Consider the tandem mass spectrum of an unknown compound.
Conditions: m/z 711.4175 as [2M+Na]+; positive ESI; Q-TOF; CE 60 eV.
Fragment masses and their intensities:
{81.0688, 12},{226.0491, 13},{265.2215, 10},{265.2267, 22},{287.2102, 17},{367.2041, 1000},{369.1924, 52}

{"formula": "C17H32N2O3S", "smiles": "CC1(C)CCCC(CNC(=O)NC2CCCC(S(C)(=O)=O)C2)C1"}
